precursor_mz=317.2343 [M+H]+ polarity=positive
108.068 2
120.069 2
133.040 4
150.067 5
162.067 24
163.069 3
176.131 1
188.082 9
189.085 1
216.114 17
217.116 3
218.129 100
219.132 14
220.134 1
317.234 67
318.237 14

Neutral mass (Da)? 316.2263. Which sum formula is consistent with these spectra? C18H28N4O. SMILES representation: C1CCC1CN(C)C(=O)NCc1ccnc(N2CCCCC2)c1. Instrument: Bruker timsTOF Pro 2. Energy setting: 20/40/60 eV combined. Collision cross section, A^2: 184.4.
